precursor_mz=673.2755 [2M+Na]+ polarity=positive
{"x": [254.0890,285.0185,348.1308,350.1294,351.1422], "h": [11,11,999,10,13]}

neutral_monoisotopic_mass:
325.1426
Q: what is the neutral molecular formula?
C18H19N3O3
Instrument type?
Bruker timsTOF Pro 2
Collision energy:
60 eV
Collision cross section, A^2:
248.3
